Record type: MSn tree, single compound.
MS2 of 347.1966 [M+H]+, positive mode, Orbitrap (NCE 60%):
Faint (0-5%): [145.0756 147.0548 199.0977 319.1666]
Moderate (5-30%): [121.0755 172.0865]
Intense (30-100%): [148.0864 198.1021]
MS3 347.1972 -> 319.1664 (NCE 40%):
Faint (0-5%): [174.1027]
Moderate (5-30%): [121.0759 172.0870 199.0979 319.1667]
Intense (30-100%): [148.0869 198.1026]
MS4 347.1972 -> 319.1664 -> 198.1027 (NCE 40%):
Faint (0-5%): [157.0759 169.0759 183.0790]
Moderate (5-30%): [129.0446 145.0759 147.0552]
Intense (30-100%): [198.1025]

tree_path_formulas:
C20H23N6+ -(C2H4)-> C18H19N6+ -(C6H7N3)-> C12H12N3+
1. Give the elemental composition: C20H22N6
2. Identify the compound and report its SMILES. c1ccc2nc(N3CCN(c4cc(C5CCC5)ncn4)CC3)cnc2c1
